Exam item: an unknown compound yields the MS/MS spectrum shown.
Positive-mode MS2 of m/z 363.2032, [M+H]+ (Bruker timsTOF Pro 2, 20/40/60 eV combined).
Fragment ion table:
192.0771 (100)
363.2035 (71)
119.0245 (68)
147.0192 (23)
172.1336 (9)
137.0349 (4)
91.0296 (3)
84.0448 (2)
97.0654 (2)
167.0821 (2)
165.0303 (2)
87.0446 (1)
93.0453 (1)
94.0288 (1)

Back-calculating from [M+H]+, 363.2032 - 1.0073 yields a neutral mass of 362.1959 Da.
Of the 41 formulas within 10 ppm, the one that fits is C18H26N4O4 (+1.4 ppm, RDBE 8).
Fragment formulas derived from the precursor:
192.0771 C9H10N3O2+, loss of C9H17NO2
172.1336 C9H18NO2+, loss of C9H9N3O2
147.0192 C7H3N2O2+, loss of C11H24N2O2
119.0245 C6H3N2O+, loss of C12H24N2O3
91.0296 C5H3N2+, loss of C13H24N2O4
Fragmentation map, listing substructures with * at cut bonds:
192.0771 *C(=O)Nc1ccnc(C(=O)N(C)C)c1
172.1336 *N1CC(C)OC2(CCOCC2)C1
147.0192 *C(=O)Nc1ccnc(C(*)=O)c1
91.0296 *Nc1ccnc(*)c1
Our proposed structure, C1COCCC12CN(C(=O)Nc1ccnc(C(=O)N(C)C)c1)CC(C)O2, matches the formula C18H26N4O4.
